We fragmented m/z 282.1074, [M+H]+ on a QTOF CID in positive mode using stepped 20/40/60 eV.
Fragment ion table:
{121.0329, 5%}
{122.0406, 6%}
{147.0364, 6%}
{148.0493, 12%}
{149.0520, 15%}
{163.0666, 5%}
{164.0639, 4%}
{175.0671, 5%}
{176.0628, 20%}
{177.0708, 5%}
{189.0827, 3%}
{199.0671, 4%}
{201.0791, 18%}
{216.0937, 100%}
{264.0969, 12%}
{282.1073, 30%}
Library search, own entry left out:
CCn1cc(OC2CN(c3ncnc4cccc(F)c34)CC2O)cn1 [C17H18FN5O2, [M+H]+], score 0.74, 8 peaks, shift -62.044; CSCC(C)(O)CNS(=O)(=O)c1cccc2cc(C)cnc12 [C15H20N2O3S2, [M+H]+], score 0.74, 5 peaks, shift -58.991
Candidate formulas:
C13H16FN3OS (+1.1 ppm), C10H17F2N3O2S (-3.0 ppm), C15H17ClFNO (+6.6 ppm), C13H13F2N3O2 (+9.0 ppm); 25 CHNOPSFCl formulas within 10 ppm
Identify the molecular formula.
C13H16FN3OS
Product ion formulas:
264.0969 C13H15FN3S+, 216.0937 C12H11FN3+, 176.0628 C9H7FN3+, 149.0520 C8H6FN2+, 147.0364 C8H4FN2+
Groups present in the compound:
alcohol, thioether, benzene ring, pyrimidine, aryl fluoride
What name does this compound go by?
1-[(6-fluoroquinazolin-4-yl)amino]-2-methyl-3-(methylsulfanyl)propan-2-ol
Candidate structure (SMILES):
CSCC(C)(O)CNc1ncnc2ccc(F)cc12
